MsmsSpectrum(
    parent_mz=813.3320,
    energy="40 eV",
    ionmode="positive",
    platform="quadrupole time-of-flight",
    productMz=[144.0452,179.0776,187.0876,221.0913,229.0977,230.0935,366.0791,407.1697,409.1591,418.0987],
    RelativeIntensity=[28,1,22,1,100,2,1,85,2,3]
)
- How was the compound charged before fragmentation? [2M+H]+
- What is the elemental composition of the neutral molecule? C20H21F3N4O2
- Elemental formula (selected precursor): C40H43F6N8O4+
- Can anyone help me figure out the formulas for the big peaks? 229.0977 C13H13N2O2+
- Functional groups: amide; benzene ring; indole; morpholine; pyrazole; trifluoromethyl
- In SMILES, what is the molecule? Cc1nn(CC(F)(F)F)c(C)c1C1COCCN1C(=O)c1cccc2cc[nH]c12
- Molecule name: 7-{3-[3,5-dimethyl-1-(2,2,2-trifluoroethyl)-1H-pyrazol-4-yl]morpholine-4-carbonyl}-1H-indole
